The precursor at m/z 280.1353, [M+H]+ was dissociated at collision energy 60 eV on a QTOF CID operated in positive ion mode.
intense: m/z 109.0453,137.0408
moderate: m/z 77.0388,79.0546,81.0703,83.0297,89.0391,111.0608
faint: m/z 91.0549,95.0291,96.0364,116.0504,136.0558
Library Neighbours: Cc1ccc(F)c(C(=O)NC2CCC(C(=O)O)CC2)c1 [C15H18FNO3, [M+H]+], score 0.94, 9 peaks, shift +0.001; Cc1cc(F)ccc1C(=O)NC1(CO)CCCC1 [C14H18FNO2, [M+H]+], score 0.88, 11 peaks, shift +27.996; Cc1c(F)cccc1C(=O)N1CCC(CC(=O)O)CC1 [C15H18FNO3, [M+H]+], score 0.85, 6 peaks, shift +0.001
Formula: C15H18FNO3
Fragments: 137.0408 C8H6FO+; 109.0453 C7H6F+; 89.0391 C7H5+; 81.0703 C6H9+; 79.0546 C6H7+
Rdbe: 7
Groups: carboxylic acid; amide; benzene ring; aryl fluoride
Smiles: c1(F)cc(C)ccc1C(=O)NC1CCC(C(=O)O)CC1
